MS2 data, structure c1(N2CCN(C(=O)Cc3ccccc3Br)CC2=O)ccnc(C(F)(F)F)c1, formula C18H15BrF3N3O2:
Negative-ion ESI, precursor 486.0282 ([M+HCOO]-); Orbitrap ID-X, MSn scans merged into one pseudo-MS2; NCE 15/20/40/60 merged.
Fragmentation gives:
| 44.998 | 62 |,
| 78.919 | 999 | (Br-),
| 161.033 | 241 | (C6H4F3N2-),
| 244.069 | 30 |,
| 440.023 | 135 | (C18H14BrF3N3O2-)
